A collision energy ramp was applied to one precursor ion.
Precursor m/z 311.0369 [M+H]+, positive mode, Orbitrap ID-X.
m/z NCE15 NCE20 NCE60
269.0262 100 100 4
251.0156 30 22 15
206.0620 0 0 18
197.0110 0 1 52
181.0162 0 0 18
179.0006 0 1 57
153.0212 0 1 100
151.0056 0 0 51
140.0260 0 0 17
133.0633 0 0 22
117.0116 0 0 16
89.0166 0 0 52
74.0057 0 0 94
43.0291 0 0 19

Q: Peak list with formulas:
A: 269.0262 C10H10ClN4OS+, 251.0156 C10H8ClN4S+, 206.0620 C9H10N4S+, 140.0260 C7H7ClN+
Q: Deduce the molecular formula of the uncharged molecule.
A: C12H11ClN4O2S
Q: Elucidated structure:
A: CSc1nc(=O)c(-c2cc(Cl)ccc2NC(C)=O)n[nH]1
